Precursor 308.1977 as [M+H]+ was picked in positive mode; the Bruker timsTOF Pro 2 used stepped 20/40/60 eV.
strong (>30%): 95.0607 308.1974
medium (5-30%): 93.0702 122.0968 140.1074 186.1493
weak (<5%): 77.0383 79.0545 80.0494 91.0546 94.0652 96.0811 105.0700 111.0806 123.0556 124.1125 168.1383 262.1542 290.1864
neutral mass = 307.1896
precursor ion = C16H26N3O3+
fragments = 186.1493 C10H20NO2+, 122.0968 C8H12N+, 95.0607 C5H7N2+
formula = C16H25N3O3
groups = amide, alcohol, piperidine, pyrazole
smiles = N1(C(=O)Cc2cc(C)[nH]n2)CCC2(CC1)C(O)CC2OCC
name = 1-{1-ethoxy-3-hydroxy-7-azaspiro[3.5]nonan-7-yl}-2-(5-methyl-1H-pyrazol-3-yl)ethan-1-one
